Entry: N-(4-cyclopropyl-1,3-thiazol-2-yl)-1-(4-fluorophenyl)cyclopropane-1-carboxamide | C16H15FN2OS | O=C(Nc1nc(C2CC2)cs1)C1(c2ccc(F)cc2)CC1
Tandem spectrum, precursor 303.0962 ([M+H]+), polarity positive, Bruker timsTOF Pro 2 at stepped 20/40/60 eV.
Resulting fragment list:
109.0450;26
115.0545;50
133.0452;25
135.0609;100
163.0556;4
275.1015;2
303.0969;64
